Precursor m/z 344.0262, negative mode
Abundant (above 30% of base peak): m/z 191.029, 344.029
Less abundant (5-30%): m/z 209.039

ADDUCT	[M-H]-
NEUTRAL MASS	345.0339
FORMULA	C16H12ClN3O2S
PRECURSOR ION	C16H11ClN3O2S-
FRAGMENTS	191.029 C9H7N2OS-
GROUPS	amide; benzene ring; thiophene; pyrimidine; aryl chloride
SMILES	O=C(Cn1cnc(-c2cccs2)cc1=O)Nc1ccccc1Cl
INSTRUMENT	Orbitrap ID-X
COLLISION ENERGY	20% (normalized)
